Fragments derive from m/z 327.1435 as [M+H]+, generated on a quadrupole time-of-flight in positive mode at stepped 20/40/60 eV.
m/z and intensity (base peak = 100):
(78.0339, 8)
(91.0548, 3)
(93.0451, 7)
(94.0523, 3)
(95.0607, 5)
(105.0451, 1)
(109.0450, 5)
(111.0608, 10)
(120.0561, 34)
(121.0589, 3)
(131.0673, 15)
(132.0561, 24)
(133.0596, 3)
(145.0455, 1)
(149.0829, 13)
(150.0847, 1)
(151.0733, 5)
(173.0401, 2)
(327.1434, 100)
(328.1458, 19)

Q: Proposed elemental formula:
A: C15H17F3N4O
Q: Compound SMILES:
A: O=C(NCc1nnc2ccccn12)C1CCCC(C(F)(F)F)C1
